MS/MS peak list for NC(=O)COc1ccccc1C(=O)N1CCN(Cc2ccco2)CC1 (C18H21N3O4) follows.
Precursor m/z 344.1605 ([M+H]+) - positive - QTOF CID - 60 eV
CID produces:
{"mz_array": [121.029,81.035,93.035],
 "intensity_array": [100,47,14],
 "ion": ["C7H5O2+","C5H5O+","C6H5O+"]}
CCS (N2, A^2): 174.8
